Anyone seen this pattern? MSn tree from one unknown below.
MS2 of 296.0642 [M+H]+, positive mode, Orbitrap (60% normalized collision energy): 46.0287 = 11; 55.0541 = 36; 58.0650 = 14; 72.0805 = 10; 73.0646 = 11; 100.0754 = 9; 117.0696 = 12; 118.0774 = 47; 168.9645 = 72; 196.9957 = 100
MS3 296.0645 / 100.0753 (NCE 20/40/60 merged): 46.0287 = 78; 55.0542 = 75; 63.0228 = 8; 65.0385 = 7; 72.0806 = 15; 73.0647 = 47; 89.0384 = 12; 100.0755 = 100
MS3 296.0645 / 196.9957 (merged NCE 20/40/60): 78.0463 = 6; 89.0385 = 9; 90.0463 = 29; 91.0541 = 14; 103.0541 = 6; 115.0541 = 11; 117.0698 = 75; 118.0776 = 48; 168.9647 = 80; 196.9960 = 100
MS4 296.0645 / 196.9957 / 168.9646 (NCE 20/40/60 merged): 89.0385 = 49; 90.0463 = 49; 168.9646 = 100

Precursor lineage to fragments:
C14H19BrNO+, minus C9H9Br gives C5H10NO+
C14H19BrNO+, minus C5H9NO gives C9H10Br+, minus C2H4 gives C7H6Br+
Write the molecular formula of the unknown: C14H18BrNO. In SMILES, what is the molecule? CC1(C)COC(C(C)(C)c2ccc(Br)cc2)=N1.
